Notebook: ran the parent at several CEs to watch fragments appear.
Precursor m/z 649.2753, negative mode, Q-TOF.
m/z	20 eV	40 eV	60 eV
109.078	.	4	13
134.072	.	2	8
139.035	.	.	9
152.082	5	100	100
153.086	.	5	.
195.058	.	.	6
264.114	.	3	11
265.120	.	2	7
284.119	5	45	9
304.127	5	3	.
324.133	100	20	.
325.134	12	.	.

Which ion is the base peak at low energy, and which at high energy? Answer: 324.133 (C16H17F3N3O-) and 152.082 (C7H10N3O-), respectively.
{"adduct": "[2M-H]-", "formula": "C16H18F3N3O", "smiles": "C(C)Cc1cc(C(=O)NCC(c2ccccc2)C(F)(F)F)[nH]n1"}
